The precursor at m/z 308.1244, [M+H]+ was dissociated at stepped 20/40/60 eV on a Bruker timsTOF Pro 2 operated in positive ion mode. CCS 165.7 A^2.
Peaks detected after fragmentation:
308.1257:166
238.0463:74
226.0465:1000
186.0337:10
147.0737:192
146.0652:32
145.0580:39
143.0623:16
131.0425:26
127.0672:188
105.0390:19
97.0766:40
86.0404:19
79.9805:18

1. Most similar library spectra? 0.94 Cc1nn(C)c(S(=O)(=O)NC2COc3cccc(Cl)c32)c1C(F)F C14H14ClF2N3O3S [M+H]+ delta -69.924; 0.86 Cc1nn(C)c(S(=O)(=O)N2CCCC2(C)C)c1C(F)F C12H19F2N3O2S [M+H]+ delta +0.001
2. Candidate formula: C12H19F2N3O2S
3. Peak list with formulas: 226.0465 C6H10F2N3O2S+; 147.0737 C6H9F2N2+; 127.0672 C6H8FN2+
4. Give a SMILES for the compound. C1CC1(CC)CNS(=O)(=O)c1c(C(F)F)c(C)nn1C
